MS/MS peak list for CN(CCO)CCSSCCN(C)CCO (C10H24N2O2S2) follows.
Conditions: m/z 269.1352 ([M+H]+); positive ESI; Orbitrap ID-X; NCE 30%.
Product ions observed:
strong (>30%): 134.063 [C5H12NOS+]
medium (5-30%): 88.075 [C4H10NO+] 102.091 [C5H12NO+] 194.067 [C7H16NOS2+] 74.060 [C3H8NO+]
weak (<5%): 118.998 [C4H7S2+]
